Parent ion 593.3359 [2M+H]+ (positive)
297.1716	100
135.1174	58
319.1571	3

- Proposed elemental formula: C17H20N4O
- Calc. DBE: 10
- Report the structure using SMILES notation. O=C(NC12CC3CC(CC(C3)C1)C2)c1cnn2cccnc12
- Which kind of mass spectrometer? Bruker timsTOF Pro 2
- CE: 40 eV
- Collision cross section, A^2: 251.3
